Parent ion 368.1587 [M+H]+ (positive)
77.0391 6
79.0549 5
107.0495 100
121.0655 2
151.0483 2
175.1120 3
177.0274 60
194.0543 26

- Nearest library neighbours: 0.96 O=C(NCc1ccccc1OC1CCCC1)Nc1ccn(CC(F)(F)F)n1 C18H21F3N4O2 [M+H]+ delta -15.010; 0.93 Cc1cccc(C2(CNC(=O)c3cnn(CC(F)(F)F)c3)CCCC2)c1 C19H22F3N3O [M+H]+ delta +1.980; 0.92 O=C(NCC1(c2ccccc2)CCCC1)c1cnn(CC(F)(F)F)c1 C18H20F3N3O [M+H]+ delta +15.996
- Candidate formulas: C18H20F3N3O2 (+1.8 ppm), C20H21N3O4 (-4.9 ppm), C24H18FN3 (+8.0 ppm), C10H21F4N5O5 (+9.6 ppm); 79 CHNOPSFCl formulas within 10 ppm
- What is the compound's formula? C18H20F3N3O2
- Which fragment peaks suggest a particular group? 77.0391 = phenyl
- Canonical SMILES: C(NC(=O)c1cnn(CC(F)(F)F)c1)c1ccccc1OC1CCCC1
- Instrument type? Bruker timsTOF Pro 2
- Which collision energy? 40 eV
- CCS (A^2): 186.5
